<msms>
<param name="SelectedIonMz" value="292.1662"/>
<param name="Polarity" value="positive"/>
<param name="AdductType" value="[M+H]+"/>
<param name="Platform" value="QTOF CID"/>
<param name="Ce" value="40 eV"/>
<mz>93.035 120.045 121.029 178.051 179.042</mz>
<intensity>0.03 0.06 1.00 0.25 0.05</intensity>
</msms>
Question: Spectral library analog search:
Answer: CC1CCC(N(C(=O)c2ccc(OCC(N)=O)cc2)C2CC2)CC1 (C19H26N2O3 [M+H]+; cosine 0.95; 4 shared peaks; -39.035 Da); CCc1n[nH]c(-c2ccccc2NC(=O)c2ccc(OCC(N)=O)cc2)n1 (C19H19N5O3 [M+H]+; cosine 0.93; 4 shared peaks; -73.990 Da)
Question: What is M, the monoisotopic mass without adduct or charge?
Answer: 291.1583
Question: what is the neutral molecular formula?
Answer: C15H21N3O3
Question: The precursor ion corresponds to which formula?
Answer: C15H22N3O3+
Question: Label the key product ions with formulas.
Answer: 178.051 C9H8NO3+; 121.029 C7H5O2+; 120.045 C7H6NO+; 93.035 C6H5O+
Question: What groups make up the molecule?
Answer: amide, secondary amine, benzene ring, piperidine
Question: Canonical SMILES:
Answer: CNC1CCCN(C(=O)c2ccc(OCC(N)=O)cc2)C1
Question: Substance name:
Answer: 2-{4-[3-(methylamino)piperidine-1-carbonyl]phenoxy}acetamide
